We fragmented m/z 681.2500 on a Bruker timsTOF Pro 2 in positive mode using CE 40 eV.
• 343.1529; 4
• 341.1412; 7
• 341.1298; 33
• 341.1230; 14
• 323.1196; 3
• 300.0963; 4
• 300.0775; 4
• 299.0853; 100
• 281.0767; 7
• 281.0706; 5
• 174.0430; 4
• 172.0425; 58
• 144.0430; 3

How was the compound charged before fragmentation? [2M+H]+. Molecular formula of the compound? C19H17FN2O3. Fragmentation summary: 341.1298 C19H18FN2O3+; 323.1196 C19H16FN2O2+; 144.0430 C9H6NO+. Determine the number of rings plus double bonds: 12. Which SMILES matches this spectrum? CC(C)Oc1ccc(F)cc1NC(=O)c1cc2ccccc2c(=O)[nH]1.
